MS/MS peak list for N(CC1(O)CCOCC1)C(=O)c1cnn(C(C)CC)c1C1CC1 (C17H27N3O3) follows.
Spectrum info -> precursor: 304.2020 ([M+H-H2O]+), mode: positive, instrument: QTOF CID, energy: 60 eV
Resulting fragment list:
abundant, >30%: 107.061 [C6H7N2+]	80.050 [C5H6N+] | less abundant, 5-30%: 135.056 [C7H7N2O+]	67.043 [C4H5N+] | low abundance, <5%: 108.044 [C6H6NO+]	95.025	77.039 [C6H5+]	68.012 [C3H2NO+]	65.039 [C5H5+]
